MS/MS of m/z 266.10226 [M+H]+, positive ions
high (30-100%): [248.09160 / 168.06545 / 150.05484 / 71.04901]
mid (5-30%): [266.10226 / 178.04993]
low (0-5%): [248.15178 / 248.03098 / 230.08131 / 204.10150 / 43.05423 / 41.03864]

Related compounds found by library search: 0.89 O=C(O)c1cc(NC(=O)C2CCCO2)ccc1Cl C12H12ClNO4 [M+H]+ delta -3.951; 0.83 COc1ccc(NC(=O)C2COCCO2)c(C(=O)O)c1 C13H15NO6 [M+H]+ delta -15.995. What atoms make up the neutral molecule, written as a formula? C13H15NO5. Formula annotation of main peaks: 248.09160 C13H14NO4+; 178.04993 C9H8NO3+; 168.06545 C8H10NO3+; 150.05484 C8H8NO2+; 71.04901 C4H7O+. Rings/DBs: 7. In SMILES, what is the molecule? COc1ccc(NC(=O)C2CCCO2)c(C(=O)O)c1. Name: 5-methoxy-2-[(2S)-oxolane-2-amido]benzoic acid. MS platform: Orbitrap ID-X. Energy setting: NCE 15.
